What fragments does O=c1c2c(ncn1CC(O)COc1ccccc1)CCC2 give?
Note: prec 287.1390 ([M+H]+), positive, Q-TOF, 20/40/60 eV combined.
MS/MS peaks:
Peak m/z|Rel. Int.|label
287.1397|100.0|C16H19N2O3+
137.0718|58.7|C7H9N2O+
110.0607|25.2|
193.0981|14.6|C10H13N2O2+
109.0768|8.0|C6H9N2+
82.0661|8.0|
105.0708|4.2|C8H9+
77.0396|4.0|C6H5+
269.1291|3.4|C16H17N2O2+
150.0795|3.1|C8H10N2O+
133.0657|2.4|C9H9O+
Ion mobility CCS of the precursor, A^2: 163.9
